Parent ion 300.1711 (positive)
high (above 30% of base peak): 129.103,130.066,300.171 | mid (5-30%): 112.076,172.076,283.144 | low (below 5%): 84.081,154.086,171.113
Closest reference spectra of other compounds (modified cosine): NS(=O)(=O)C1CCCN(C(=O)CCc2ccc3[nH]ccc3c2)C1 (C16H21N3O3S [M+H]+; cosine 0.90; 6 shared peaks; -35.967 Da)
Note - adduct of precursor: [M+H]+
Predicted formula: C17H21N3O2
Any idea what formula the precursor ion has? C17H22N3O2+
Major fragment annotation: 283.144 C17H19N2O2+; 172.076 C11H10NO+; 154.086 C8H12NO2+; 130.066 C9H8N+; 129.103 C6H13N2O+; 112.076 C6H10NO+
Q: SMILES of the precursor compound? NC(=O)C1CCCN(C(=O)CCc2c[nH]c3ccccc23)C1
Instrument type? Bruker timsTOF Pro 2
Which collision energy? 20 eV
CCS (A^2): 163.1
